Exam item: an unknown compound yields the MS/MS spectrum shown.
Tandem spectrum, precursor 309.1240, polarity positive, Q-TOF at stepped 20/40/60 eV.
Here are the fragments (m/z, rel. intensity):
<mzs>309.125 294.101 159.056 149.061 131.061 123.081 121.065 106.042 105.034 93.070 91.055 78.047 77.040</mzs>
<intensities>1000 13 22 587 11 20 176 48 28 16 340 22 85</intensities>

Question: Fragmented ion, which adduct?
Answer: [M+H]+
Question: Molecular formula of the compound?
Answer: C18H16N2O3
Question: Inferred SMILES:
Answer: COc1cc(C(=O)Nc2ccc(-c3cnco3)cc2)ccc1C
